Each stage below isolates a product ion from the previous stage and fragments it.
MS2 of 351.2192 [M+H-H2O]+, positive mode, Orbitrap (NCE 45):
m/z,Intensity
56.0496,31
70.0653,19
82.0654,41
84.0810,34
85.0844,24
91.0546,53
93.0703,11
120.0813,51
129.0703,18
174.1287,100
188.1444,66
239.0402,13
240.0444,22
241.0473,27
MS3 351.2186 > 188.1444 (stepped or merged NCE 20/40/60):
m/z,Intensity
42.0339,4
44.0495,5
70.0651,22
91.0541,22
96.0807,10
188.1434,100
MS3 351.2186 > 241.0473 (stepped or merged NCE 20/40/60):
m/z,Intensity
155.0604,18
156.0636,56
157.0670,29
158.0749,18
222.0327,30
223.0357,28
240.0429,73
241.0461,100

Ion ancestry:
C21H27N4O+ -(C8H9N3O)-> C13H18N+
{"formula": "C21H28N4O2", "smiles": "O=C(Cn1cc(CC2(O)CCC2)nn1)N1CCC(Cc2ccccc2)CC1"}
